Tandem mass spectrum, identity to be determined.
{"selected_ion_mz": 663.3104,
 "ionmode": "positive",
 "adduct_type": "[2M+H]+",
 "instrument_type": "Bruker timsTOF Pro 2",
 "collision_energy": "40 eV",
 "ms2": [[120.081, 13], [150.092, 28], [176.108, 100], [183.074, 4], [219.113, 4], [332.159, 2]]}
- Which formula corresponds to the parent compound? C15H20F3N3O2
- SMILES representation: CCC(=O)Nc1ccc(C(C)NC(=O)NCCC(F)(F)F)cc1
